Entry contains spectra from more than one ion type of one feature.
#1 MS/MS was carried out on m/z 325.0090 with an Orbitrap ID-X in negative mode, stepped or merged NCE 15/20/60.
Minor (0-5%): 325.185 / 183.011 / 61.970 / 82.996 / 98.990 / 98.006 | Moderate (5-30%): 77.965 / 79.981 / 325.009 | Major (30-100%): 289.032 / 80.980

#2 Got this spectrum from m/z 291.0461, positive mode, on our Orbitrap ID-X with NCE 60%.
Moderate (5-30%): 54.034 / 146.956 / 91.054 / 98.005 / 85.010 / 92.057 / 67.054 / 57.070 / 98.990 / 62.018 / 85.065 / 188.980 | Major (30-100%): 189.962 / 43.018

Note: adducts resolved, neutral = 290.0396 from 325.0090 as [M+Cl]-; 290.0388 from 291.0461 as [M+H]+.
Question: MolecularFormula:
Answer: C10H14N2O4S2
Question: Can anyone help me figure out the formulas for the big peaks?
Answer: from the [M+Cl]- precursor, 289.032 C10H13N2O4S2-, 80.980 C4HS-, 79.981 H2NO2S-, 77.965 NO2S-
Question: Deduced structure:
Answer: CC1(NC(=O)c2csc(S(N)(=O)=O)c2)CCOC1
